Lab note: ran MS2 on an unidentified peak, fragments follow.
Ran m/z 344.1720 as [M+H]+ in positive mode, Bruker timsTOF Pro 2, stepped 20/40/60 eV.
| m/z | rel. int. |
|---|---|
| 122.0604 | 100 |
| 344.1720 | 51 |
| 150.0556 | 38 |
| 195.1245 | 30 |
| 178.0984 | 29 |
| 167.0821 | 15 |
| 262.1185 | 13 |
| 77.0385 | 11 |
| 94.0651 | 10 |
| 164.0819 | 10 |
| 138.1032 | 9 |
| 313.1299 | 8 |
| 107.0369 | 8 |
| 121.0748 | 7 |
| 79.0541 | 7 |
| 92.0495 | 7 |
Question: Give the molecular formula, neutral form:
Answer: C17H21N5O3
Question: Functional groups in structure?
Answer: amide, lactam, methoxy, pyridine, pyrazole
Question: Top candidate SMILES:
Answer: COc1cccc(CC(=O)NC2CC(=O)N(C)C2c2ccnn2C)n1
